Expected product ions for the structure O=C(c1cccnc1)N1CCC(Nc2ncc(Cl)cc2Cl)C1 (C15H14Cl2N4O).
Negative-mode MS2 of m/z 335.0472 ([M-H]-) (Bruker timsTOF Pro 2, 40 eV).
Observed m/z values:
78.0350	8
121.0411	17
124.9910	92
129.0454	20
159.9725	8
160.9681	100
200.9985	28
263.0938	66
